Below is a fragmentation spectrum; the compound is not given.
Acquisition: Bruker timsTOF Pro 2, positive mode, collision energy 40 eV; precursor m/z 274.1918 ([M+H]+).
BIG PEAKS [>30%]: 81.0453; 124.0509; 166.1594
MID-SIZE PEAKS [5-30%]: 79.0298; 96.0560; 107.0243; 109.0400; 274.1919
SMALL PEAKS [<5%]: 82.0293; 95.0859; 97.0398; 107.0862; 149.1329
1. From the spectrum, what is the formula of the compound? C16H23N3O
2. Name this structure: N-{spiro[5.5]undecan-3-yl}pyridazine-4-carboxamide
3. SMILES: O=C(NC1CCC2(CCCCC2)CC1)c1ccnnc1
